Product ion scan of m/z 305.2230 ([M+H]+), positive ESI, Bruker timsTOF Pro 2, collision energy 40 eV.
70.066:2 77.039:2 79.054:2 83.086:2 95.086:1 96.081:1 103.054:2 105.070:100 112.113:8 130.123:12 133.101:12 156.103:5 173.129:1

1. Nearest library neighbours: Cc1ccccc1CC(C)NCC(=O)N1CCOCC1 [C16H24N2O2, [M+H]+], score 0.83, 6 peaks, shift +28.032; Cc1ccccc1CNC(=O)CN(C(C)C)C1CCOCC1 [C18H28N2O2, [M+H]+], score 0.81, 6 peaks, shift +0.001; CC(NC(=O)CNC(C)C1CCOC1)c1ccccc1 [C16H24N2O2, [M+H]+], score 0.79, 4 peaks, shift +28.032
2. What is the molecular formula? C18H28N2O2
3. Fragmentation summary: 156.103 C8H14NO2+, 133.101 C10H13+, 130.123 C7H16NO+, 112.113 C7H14N+, 105.070 C8H9+
4. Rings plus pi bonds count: 6
5. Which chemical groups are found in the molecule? alcohol, urea, benzene ring, piperidine
6. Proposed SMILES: CCC(NC(=O)N1CCC(C)(CO)CC1)c1ccc(C)cc1
